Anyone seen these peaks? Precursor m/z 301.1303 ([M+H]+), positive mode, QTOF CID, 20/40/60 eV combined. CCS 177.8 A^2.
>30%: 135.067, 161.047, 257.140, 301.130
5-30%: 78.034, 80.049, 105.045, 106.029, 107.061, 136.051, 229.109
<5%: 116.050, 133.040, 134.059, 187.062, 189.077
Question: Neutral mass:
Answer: 300.1222
Question: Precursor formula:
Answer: C15H17N4O3+
Question: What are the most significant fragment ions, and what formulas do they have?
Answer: 257.140 C14H17N4O+, 229.109 C12H13N4O+, 189.077 C9H9N4O+, 161.047 C7H5N4O+, 135.067 C6H7N4+, 134.059 C8H8NO+, 116.050 C8H6N+, 106.029 C6H4NO+
Question: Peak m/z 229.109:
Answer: C12H13N4O+
Question: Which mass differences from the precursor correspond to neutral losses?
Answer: CO2 (carbon dioxide) to 257.140
Question: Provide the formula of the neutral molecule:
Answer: C15H16N4O3
Question: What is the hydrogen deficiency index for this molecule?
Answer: 10
Question: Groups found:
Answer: carboxylic acid; amide; benzene ring
Question: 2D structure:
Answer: O=C(O)C1(C(=O)Nc2ccc3[nH]nnc3c2)CC2(CCC2)C1
